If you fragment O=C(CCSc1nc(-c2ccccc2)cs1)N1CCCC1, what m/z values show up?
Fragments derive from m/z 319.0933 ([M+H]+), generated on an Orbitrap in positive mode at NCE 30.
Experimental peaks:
# m/e;rel. int.;Annotation
98.0602;24;C5H8NO+
126.0918;999;C7H12NO+
127.0358;49;
180.9851;82;
194.0104;87;C9H8NS2+
